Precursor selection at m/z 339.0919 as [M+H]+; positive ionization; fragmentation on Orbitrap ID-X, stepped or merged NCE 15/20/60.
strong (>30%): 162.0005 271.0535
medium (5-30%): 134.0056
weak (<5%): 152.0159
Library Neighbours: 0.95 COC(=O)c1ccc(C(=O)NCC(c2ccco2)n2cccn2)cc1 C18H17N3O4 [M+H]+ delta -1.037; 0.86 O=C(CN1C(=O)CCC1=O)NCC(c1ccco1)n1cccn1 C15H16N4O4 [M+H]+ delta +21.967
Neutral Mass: 338.0837
Formula: C17H14N4O2S
Smiles: O=C(NCC(c1ccco1)n1cccn1)c1ccc2ncsc2c1
